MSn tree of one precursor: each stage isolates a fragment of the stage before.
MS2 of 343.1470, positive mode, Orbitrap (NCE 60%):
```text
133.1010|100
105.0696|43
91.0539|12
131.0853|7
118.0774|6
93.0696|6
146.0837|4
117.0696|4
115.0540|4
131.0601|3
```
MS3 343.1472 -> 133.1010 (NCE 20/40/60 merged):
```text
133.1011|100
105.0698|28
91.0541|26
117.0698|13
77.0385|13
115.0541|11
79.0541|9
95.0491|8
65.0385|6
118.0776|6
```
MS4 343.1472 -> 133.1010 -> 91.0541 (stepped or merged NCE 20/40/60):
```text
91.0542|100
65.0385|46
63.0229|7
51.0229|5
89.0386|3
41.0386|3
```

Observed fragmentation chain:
C19H23N2O2S+ -(C9H10N2O2S)-> C10H13+ -(C3H6)-> C7H7+
Adduct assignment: [M+H]+
Predicted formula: C19H22N2O2S
Enter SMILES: c1(C)c(C)cc(C)c(C)c1S(=O)(=O)n1cnc2cc(C)c(C)cc21
